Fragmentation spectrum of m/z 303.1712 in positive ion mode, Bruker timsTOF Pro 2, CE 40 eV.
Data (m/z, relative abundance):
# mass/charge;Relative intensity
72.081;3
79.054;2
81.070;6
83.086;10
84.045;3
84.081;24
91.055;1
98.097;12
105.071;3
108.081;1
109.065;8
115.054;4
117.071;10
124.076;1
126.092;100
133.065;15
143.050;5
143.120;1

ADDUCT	[M+H]+
NEUTRAL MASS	302.1630
PRECURSOR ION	C17H23N2O3+
FRAGMENTS	133.065 C9H9O+; 126.092 C7H12NO+; 98.097 C6H12N+; 84.081 C5H10N+; 83.086 C6H11+
DIAGNOSTIC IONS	84.081 = tetrahydropyridinium (piperidine type)
FORMULA	C17H22N2O3
RDBE	8
GROUPS	amide; lactam; alcohol; benzene ring
SMILES	CC1(C)NC(=O)CCC1NC(=O)C1(O)Cc2ccccc2C1
